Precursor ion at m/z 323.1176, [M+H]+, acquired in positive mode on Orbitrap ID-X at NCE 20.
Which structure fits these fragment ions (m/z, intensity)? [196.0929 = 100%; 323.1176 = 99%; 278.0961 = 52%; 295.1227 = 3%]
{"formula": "C14H15F5N2O", "smiles": "NC1CCC(c2cccc(F)c2F)CN(CC(F)(F)F)C1=O"}
